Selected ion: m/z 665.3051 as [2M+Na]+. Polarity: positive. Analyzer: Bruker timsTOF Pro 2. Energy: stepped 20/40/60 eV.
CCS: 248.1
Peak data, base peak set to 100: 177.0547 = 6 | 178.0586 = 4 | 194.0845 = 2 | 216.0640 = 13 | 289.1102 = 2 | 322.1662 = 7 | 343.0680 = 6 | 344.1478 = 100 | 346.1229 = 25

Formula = C17H23NO5
Fragments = 344.1478 C17H23NNaO5+, 216.0640 C10H11NNaO3+, 177.0547 C10H9O3+
Smiles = CC(C)C(C)(CC(=O)O)NC(=O)c1ccc2c(c1)OCCCO2
